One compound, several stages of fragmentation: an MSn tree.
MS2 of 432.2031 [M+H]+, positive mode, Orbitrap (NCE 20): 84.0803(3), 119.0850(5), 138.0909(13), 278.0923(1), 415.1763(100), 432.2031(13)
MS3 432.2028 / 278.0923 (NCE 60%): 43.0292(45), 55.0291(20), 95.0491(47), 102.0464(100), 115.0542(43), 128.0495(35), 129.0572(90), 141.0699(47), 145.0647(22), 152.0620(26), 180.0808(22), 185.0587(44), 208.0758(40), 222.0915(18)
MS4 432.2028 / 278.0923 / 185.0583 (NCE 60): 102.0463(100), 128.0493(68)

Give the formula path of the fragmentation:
C24H26N5O3+, minus C8H14N2O gives C16H12N3O2+, minus C6H5O gives C10H7N3O+
1. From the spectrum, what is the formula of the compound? C24H25N5O3
2. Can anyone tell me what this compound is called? Btk inhibitor 2
3. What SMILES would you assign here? C=CC(=O)N1CCCC(n2nc(-c3ccc(Oc4ccccc4)cc3)c(C(N)=O)c2N)C1
